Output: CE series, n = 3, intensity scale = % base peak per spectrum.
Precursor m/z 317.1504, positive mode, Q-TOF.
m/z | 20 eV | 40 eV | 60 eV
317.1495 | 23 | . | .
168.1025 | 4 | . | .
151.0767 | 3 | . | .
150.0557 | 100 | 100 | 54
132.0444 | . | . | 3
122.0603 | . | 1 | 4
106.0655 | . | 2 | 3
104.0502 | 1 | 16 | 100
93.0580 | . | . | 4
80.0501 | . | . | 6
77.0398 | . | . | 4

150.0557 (C8H8NO2+) dominates at low energy and 104.0502 (C7H6N+) at high energy.
{"adduct": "[M+H]+", "fragments": "150.0557 C8H8NO2+; 104.0502 C7H6N+", "formula": "C17H20N2O4", "smiles": "O=C(O)C(Cc1ccncc1)NC(=O)C12CC1COC21CCC1"}
